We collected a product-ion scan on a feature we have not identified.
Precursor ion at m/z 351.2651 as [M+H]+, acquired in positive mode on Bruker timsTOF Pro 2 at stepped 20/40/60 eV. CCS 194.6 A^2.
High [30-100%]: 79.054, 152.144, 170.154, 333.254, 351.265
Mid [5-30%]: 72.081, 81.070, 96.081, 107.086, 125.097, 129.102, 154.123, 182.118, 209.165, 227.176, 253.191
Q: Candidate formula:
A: C20H34N2O3
Q: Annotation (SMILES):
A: C1(CCC(=O)NCC(=O)N2CC(C)(C)OC3(CCCC3)C2)CCCC1
Q: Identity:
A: 3-cyclopentyl-N-(2-{7,7-dimethyl-6-oxa-9-azaspiro[4.5]decan-9-yl}-2-oxoethyl)propanamide
